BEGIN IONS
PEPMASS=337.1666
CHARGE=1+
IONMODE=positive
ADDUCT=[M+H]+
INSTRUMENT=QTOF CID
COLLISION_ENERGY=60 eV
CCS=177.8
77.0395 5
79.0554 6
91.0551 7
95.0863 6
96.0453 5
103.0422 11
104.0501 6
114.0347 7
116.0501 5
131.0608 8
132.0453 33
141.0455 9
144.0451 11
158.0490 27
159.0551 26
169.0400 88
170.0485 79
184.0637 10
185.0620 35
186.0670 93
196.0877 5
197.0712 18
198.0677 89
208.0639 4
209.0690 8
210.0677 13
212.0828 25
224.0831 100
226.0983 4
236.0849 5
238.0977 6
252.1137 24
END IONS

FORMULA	C19H20N4O2
SMILES	O=C1CC(C2CCCCN2c2ncnc3c2oc2ccccc23)CN1
